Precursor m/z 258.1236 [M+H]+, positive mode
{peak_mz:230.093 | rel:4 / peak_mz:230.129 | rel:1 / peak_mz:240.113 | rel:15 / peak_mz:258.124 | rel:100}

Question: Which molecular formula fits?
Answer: C14H15N3O2
Question: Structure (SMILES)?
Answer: Cn1nc(C2CC2)c2c(C(=O)O)cc(C3CC3)nc21
Question: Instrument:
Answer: Orbitrap ID-X
Question: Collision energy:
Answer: 20% (normalized)
